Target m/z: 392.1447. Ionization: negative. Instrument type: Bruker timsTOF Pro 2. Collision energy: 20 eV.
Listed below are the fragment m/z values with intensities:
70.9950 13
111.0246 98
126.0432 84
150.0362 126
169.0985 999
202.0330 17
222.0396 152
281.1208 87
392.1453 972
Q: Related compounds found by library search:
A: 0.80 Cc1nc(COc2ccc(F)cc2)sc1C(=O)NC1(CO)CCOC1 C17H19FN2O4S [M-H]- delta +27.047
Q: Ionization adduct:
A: [M-H]-
Q: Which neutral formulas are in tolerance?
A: C19H24FN3O3S (-0.7 ppm), C20H17F2N7 (+1.6 ppm), C13H30F2N3O2PS2 (+8.8 ppm), C10H20F5N9S (+9.5 ppm); 118 CHNOPSFCl formulas within 10 ppm
Q: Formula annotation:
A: C19H24FN3O3S
Q: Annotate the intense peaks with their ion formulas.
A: 222.0396 C11H9FNOS-; 169.0985 C8H13N2O2-; 126.0432 C5H6N2O2-
Q: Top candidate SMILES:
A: CCC(NC(=O)c1sc(COc2ccc(F)cc2)nc1C)(C(N)=O)C(C)C
